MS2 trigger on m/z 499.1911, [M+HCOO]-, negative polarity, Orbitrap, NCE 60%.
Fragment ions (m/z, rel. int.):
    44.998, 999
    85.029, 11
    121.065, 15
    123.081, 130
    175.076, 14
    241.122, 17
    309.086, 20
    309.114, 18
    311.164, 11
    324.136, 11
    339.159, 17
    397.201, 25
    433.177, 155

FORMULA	C24H32ClFO5
NAME	halcinonide
SMILES	C1C(O)C2(F)C(CCC3=CC(=O)CCC32C)C2CC3OC(C)(C)OC3(C(=O)CCl)C12C
